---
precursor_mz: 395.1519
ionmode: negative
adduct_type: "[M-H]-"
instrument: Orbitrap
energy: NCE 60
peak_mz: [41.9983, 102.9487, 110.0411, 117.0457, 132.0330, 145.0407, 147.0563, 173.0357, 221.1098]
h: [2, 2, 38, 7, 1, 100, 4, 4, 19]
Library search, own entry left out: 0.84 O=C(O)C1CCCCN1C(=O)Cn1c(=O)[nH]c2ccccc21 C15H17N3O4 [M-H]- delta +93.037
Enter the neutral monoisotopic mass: 396.1598
Candidate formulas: C13H25FN6O5S (+0.1 ppm), C21H21FN4O3 (-1.5 ppm), C12H23F2N8O3P (-1.8 ppm), C14H26F5N2O3P (-2.4 ppm), C19H21ClN8 (+3.5 ppm); 61 CHNOPSFCl formulas within 5 ppm
Identify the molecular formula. C21H21FN4O3
Identify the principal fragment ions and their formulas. 221.1098 C12H14FN2O-; 145.0407 C8H5N2O-; 110.0411 C6H5FN-
SMILES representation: O=C(Nc1cccc(F)c1)C1CCN(C(=O)Cn2c(=O)[nH]c3ccccc32)CC1
